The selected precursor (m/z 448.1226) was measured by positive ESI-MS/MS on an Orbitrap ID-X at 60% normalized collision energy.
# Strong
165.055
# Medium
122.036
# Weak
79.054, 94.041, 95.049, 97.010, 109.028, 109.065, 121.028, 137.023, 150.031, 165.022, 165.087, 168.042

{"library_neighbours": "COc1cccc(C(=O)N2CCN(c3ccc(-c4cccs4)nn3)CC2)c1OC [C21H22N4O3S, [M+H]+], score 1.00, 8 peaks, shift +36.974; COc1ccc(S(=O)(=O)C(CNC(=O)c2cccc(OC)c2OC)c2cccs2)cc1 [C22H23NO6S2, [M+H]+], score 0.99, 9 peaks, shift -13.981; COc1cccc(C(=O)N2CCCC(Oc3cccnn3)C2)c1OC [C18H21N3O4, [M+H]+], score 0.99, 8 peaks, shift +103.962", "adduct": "[M+H]+", "neutral_mass": "447.1152", "formula": "C22H22FNO6S", "smiles": "COc1cccc(C(=O)NCC(c2ccco2)S(=O)(=O)c2ccc(F)c(C)c2)c1OC"}
